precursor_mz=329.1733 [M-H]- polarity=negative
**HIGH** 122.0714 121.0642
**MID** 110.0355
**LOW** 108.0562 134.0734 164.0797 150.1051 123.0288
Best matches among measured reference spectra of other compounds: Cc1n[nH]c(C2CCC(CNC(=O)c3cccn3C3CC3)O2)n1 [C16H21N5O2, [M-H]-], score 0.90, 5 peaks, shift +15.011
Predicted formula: C16H22N6O2
Note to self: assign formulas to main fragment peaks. 134.0734 C7H8N3-; 122.0714 C6H8N3-; 110.0355 C4H4N3O-; 108.0562 C5H6N3-
How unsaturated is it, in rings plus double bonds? 9
Structure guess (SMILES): O=C(c1ccc(NCC2CCC(c3nc(C)n[nH]3)O2)nc1)N(C)C
Instrument: Bruker timsTOF Pro 2
Collision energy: 60 eV
Collision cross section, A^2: 205.9
